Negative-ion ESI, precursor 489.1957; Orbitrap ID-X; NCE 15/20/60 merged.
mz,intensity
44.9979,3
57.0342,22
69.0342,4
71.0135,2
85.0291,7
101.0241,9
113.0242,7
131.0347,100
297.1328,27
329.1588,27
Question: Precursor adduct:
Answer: [M+HCOO]-
Question: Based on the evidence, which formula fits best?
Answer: C21H32O10
Question: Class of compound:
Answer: Sesquiterpenoids
Question: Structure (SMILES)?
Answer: C=C(C(=O)OC1CC2(C)C(O)CCC(O)(CO)C2C(O)C1C(=C)C(=O)OC)C(O)CO
Question: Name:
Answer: challenge-189
